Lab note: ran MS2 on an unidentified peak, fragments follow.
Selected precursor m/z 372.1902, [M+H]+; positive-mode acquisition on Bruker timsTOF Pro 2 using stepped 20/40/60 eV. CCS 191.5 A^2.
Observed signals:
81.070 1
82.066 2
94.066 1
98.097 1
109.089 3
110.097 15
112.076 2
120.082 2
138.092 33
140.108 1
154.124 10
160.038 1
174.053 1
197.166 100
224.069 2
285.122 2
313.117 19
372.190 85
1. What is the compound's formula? C18H24F3N3O2
2. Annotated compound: N-propyl-1-{1-[(2,3,4-trifluorophenyl)carbamoyl]ethyl}piperidine-4-carboxamide
3. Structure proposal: Fc1c(F)ccc(NC(=O)C(C)N2CCC(C(=O)NCCC)CC2)c1F
